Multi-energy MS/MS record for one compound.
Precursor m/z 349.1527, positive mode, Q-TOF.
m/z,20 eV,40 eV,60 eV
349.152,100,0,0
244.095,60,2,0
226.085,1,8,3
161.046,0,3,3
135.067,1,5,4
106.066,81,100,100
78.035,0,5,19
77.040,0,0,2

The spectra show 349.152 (C17H17N8O+) as the strongest signal at low energy, with 106.066 (C7H8N+) taking its place at high energy.
adduct	[M+H]+
formula	C17H16N8O
smiles	Cc1ccnc2nc(C(=O)Nc3ccn(CCc4ccccn4)n3)nn12
